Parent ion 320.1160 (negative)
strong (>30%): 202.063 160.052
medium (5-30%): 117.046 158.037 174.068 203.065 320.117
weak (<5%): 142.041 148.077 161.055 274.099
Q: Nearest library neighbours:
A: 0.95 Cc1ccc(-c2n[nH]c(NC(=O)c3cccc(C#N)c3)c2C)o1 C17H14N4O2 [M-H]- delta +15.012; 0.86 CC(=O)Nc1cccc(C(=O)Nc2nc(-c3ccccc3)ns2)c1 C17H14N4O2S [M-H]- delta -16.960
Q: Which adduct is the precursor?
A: [M-H]-
Q: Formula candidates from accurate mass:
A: C11H21Cl2N7 (-0.8 ppm), C14H16FN5O3 (-1.4 ppm), C17H15N5O2 (+2.2 ppm), C12H23F4NS2 (+7.7 ppm); 45 CHNOPSFCl formulas within 10 ppm
Q: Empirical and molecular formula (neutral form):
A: C17H15N5O2
Q: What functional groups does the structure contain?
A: amide, benzene ring, furan, pyrazole
Q: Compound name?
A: N-[4-methyl-3-(5-methylfuran-2-yl)-1H-pyrazol-5-yl]-1H-indazole-7-carboxamide
Q: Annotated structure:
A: C(=O)(Nc1[nH]nc(-c2ccc(C)o2)c1C)c1cccc2cn[nH]c12
Q: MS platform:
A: Bruker timsTOF Pro 2
Q: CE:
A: 40 eV
Q: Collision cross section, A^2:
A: 178.5
